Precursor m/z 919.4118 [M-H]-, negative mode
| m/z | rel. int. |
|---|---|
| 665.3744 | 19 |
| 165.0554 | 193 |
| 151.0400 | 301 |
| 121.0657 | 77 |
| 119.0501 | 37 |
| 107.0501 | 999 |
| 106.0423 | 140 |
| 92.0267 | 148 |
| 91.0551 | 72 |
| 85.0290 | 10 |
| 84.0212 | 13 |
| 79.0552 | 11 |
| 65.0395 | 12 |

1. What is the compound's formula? C50H64O16
2. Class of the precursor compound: Phenylpropanoids and polyketides > Macrolides and analogues
3. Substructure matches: carboxylic acid; ester; lactone; alcohol; methoxy; benzene ring
4. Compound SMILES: COc1cccc(C)c1C(=O)OC1CC(OC2C(O)CC(OC3CCCC4C3C=CC3CCCCC=CC5C=C(C(=O)O)C(C)CC56OC(=O)C(=C6O)OC(=O)C34C)OC2C)OC(C)C1O
5. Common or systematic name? Deschlorothricin
6. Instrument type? Orbitrap ID-X, MSn scans merged into one pseudo-MS2
7. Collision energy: NCE 20/30/40/60 merged
